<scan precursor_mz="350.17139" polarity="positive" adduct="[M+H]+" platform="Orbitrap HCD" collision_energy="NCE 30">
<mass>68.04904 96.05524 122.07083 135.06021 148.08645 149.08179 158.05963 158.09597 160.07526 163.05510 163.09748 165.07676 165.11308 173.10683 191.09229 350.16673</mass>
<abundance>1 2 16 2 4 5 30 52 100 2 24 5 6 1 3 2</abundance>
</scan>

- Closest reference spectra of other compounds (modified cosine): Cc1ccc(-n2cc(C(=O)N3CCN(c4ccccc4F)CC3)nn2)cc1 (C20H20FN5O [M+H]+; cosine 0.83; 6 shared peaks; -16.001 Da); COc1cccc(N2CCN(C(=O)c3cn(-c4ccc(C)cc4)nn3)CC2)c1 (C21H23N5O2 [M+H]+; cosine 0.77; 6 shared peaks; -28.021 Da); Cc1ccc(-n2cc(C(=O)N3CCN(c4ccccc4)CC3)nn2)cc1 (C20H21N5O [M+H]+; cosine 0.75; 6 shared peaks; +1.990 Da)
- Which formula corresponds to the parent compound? C18H19N7O
- Connectivity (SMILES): Cc1ccc(-n2cc(C(=O)N3CCN(c4ncccn4)CC3)nn2)cc1
- What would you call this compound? 2-{4-[1-(4-methylphenyl)-1H-1,2,3-triazole-4-carbonyl]piperazin-1-yl}pyrimidine
